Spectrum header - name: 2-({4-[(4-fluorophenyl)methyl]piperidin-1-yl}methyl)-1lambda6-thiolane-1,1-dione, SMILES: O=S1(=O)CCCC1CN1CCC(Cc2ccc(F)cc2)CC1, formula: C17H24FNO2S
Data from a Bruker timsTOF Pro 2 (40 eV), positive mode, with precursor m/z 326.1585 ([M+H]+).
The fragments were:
**+++ above 30% of base peak** 206.134 [C13H17FN+]
**++ 5-30%** 109.045 [C7H6F+], 192.119 [C12H15FN+], 232.150 [C15H19FN+], 234.166 [C15H21FN+], 326.159 [C17H25FNO2S+]
**+ below 5%** 96.081 [C6H10N+], 162.059 [C6H12NO2S+], 218.134 [C14H17FN+], 260.181 [C17H23FN+]
